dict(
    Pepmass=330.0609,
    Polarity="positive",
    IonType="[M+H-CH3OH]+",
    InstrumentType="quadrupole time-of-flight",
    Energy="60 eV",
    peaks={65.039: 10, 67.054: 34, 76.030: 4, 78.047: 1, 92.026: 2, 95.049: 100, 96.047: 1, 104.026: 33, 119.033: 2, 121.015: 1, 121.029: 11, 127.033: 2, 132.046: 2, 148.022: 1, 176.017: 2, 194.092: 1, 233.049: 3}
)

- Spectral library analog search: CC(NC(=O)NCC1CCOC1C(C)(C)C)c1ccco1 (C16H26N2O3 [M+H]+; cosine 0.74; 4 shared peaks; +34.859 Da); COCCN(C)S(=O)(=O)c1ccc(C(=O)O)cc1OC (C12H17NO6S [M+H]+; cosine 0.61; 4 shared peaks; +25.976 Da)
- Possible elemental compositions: C15H17F2NO5S (+0.8 ppm), C12H25Cl2N3OS2 (-4.9 ppm), C8H18Cl2FN9S (+8.7 ppm), C22H8FN5 (+9.6 ppm); 113 CHNOPSFCl formulas within 10 ppm
- Elemental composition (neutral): C15H17F2NO5S
- Which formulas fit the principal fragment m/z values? 121.029 C7H5O2+, 104.026 C7H4O+, 95.049 C6H7O+, 76.030 C6H4+, 67.054 C5H7+, 65.039 C5H5+
- Can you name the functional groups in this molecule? ester, amide, sulfone, methoxy, benzene ring
- Elucidated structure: COC(=O)C1CCCC1NC(=O)c1ccc(S(=O)(=O)C(F)F)cc1
